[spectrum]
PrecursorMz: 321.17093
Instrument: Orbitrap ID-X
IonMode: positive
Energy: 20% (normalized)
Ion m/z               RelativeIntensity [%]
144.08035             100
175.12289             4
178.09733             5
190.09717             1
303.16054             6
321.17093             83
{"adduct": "[M+H]+", "candidate_formulas": "C19H20N4O (-0.2 ppm), C11H21F5N4O (+0.3 ppm), C9H18F2N10O (+1.1 ppm), C12H17FN10 (+4.6 ppm), C16H26F2O2S (+4.7 ppm); 15 CHNOPSFCl formulas within 5 ppm", "formula": "C19H20N4O", "smiles": "O=C(NCCc1c[nH]c2ccccc12)c1ncnc2c1CCCC2"}
